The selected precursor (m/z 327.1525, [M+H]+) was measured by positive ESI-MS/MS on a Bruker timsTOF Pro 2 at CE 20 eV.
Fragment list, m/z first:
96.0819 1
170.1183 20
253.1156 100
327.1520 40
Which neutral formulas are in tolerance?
C16H20F2N2O3 (+3.1 ppm), C16H23FN2O2S (-3.7 ppm), C10H21F2N6O2P (+6.3 ppm), C9H17F3N8O2 (+7.9 ppm); 43 CHNOPSFCl formulas within 10 ppm
Predicted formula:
C16H20F2N2O3
Proposed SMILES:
C1CCN(CC(=O)Nc2cc(F)ccc2F)C(CC(=O)OC)C1
